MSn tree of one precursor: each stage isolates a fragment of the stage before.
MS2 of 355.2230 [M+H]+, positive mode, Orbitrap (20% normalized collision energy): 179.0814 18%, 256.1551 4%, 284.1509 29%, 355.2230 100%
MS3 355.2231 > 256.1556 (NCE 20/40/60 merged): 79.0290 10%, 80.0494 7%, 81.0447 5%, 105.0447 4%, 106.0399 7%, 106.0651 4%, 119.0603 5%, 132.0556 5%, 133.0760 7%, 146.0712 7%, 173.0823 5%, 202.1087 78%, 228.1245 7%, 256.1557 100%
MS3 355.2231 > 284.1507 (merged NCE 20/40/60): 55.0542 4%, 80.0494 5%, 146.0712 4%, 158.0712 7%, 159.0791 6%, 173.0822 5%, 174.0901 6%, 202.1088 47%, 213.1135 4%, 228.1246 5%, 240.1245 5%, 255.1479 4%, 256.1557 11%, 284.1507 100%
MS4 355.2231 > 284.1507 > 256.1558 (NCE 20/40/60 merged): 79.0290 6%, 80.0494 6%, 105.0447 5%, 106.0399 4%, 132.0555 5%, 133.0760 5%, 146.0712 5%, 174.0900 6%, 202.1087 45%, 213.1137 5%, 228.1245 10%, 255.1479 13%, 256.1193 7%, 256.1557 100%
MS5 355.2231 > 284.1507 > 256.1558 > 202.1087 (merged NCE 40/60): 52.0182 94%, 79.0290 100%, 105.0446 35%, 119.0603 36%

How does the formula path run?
C19H27N6O+ -(C5H9NO)-> C14H18N5+
C19H27N6O+ -(C4H9N)-> C15H18N5O+ -(CO)-> C14H18N5+ -(C4H6)-> C10H12N5+
formula	C19H26N6O
smiles	Cc1cc(C)n(-c2cncc(N3CCC(C(=O)N4CCCC4)CC3)n2)n1
